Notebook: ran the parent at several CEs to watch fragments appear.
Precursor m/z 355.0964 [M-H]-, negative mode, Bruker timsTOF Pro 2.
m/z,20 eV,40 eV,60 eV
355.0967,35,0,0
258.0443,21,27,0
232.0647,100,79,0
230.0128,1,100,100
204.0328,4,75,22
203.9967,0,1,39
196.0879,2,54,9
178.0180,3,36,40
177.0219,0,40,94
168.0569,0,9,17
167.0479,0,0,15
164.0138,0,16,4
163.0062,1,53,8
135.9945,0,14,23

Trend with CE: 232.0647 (C12H11ClN3-) dominant early, 230.0128 (C11H5ClN3O-) dominant late.
fragments: 258.0443 C13H9ClN3O-, 232.0647 C12H11ClN3-, 230.0128 C11H5ClN3O-, 204.0328 C10H7ClN3-, 196.0879 C12H10N3-, 178.0180 C8H5ClN3-, 177.0219 C9H6ClN2-, 168.0569 C10H6N3-
formula: C18H17ClN4O2
smiles: O=C(NCc1ccco1)C1CCCN1c1ncnc2cc(Cl)ccc12
